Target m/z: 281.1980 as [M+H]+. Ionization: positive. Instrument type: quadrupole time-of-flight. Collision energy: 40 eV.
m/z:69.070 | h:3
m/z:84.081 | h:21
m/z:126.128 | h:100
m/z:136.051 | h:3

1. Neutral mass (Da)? 280.1899
2. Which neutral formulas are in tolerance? C11H25FN4O3 (-1.2 ppm), C14H24N4O2 (+2.8 ppm), C12H29N2O3P (-3.1 ppm), C13H29ClN2O2 (-3.7 ppm), C9H25ClN8 (+5.9 ppm); 7 CHNOPSFCl formulas within 10 ppm
3. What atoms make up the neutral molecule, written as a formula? C14H24N4O2
4. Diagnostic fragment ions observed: 84.081 = tetrahydropyridinium (piperidine type)
5. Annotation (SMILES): C1CC(C)CCN1CCn1ncc(C(=O)OCC)c1N
